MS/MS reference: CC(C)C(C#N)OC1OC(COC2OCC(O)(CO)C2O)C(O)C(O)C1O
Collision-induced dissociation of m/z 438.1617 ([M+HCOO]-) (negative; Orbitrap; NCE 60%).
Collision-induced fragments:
59.0135 947
71.0135 999
73.0292 345
85.0292 266
89.0241 303
97.0293 158
99.0086 204
101.0242 336
113.0243 241
115.0399 152
125.0243 190
161.0456 139
